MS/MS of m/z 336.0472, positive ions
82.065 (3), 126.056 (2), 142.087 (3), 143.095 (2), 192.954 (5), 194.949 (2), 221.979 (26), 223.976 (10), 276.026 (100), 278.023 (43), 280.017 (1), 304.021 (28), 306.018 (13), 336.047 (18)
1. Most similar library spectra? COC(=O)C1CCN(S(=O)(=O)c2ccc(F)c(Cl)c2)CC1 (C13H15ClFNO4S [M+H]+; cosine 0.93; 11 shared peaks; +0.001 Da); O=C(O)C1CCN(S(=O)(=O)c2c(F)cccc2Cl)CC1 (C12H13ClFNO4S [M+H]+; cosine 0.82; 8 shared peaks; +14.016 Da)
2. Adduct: [M+H]+
3. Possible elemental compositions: C13H15ClFNO4S (+1.5 ppm), C11H17ClF3NOS2 (+2.1 ppm), C11H6FN7O5 (-4.5 ppm), C13H8F2N5O2P (+4.6 ppm), C13H12ClF2NO5 (+8.1 ppm); 95 CHNOPSFCl formulas within 10 ppm
4. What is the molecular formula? C13H15ClFNO4S
5. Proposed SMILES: COC(=O)C1CCN(S(=O)(=O)c2ccc(Cl)cc2F)CC1
6. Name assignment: methyl 1-(4-chloro-2-fluorobenzenesulfonyl)piperidine-4-carboxylate
7. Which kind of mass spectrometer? Bruker timsTOF Pro 2
8. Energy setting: 20 eV
9. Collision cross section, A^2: 166.1
